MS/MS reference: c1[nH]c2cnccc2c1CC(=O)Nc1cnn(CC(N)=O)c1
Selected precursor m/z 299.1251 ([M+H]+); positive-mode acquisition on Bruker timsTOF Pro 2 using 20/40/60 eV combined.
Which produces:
96.056:4[C4H6N3+] 104.050:6 131.061:96[C8H7N2+] 159.056:14[C9H7N2O+] 225.078:6[C12H9N4O+] 226.086:3 254.104:10[C13H12N5O+] 299.126:100[C14H15N6O2+]
Ion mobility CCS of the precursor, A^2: 166.9
